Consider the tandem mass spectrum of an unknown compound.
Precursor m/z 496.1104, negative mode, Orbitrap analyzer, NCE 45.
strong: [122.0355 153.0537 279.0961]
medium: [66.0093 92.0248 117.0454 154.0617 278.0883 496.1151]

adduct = [M-H]-
formula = C23H23N5O4S2
smiles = CCc1ccc(-c2csc(Nc3ccc(S(=O)(=O)Nc4cc(OC)nc(OC)n4)cc3)n2)cc1
